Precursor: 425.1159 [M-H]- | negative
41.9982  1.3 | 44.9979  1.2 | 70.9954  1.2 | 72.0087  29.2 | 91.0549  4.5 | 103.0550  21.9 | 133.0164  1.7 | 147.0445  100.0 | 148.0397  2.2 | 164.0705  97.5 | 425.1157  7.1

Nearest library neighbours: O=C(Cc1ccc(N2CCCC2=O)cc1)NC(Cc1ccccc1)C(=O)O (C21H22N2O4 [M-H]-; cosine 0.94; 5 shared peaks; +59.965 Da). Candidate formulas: C16H27ClN2O7S (+1.0 ppm), C15H25ClF2N6S2 (-1.6 ppm), C22H22N2O5S (-4.1 ppm); 127 CHNOPSFCl formulas within 5 ppm. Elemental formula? C22H22N2O5S. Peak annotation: 164.0705 C9H10NO2-; 147.0445 C9H7O2-; 103.0550 C8H7-; 91.0549 C7H7-; 72.0087 C2H2NO2-. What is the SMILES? c1cc(OC)c(OC)c(-c2nc(CC(=O)NC(Cc3ccccc3)C(=O)O)cs2)c1. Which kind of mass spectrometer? Orbitrap ID-X, MSn scans merged into one pseudo-MS2. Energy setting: NCE 20/30/40/60 merged.
